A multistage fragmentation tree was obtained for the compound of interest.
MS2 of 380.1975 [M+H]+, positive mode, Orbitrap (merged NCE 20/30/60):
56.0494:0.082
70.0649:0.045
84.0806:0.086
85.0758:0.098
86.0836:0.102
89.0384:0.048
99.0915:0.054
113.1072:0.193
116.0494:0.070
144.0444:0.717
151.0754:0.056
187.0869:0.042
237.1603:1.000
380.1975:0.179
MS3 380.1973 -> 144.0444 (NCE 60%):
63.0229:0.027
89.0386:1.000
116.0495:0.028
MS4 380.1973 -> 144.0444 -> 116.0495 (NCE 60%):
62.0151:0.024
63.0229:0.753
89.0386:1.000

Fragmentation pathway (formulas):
C22H26N3O3+ -(C13H20N2O2)-> C9H6NO+ -(CO)-> C8H6N+
- Neutral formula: C22H25N3O3
- Structure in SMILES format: COc1ccc(OCCN2CCN(C(=O)c3cc4ccccc4[nH]3)CC2)cc1
